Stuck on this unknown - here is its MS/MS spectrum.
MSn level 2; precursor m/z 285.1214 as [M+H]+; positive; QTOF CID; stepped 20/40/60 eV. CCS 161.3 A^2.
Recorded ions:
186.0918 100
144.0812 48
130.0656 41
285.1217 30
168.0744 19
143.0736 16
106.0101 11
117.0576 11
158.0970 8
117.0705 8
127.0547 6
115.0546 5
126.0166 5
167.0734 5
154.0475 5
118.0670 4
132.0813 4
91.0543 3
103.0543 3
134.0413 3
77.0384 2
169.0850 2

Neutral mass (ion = [M+H]+): 285.1214 - 1.0073 = 284.1141 Da.
Taking C14H15F3N2O from the 31 candidates at 10 ppm (+1.7 ppm error, RDBE 7).
Diagnostic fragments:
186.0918 C12H12NO+, loss of C2H4F3N
144.0812 C10H10N+, loss of C4H6F3NO
130.0656 C9H8N+, loss of C5H8F3NO; indolylmethyl (quinolinium)
117.0576 C8H7N+, loss of C6H9F3NO
106.0101 C3H2F2NO+, loss of C11H14FN
Explained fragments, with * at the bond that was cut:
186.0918 *C(=O)CCCc1c[nH]c2ccccc12
144.0812 *CCc1c[nH]c2ccccc12
130.0656 *Cc1c[nH]c2ccccc12
117.0576 *c1c[nH]c2ccccc12
The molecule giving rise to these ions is O=C(CCCc1c[nH]c2ccccc12)NCC(F)(F)F (C14H15F3N2O).
